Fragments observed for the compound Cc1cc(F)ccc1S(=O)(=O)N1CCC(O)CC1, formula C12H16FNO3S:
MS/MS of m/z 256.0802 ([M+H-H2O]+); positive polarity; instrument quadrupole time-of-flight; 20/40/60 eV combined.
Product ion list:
m/e	INTENSITY [%]	Ion
82.065	3	C5H8N+
83.029	43
89.039	5	C7H5+
109.045	100	C7H6F+
173.008	79	C7H6FO2S+
175.002	4
202.035	30	C8H9FNO2S+
256.081	12	C12H15FNO2S+
CCS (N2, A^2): 148.4
